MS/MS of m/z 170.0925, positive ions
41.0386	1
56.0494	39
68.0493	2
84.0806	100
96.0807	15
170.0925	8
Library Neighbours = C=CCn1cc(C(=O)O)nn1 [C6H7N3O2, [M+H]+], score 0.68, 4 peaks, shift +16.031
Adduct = [M+H]+
Formula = C7H11N3O2
Rdbe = 4
Groups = carboxylic acid
Smiles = CCc1c(C(=O)O)nnn1CC
Instrument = Orbitrap ID-X
Collision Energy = NCE 30%
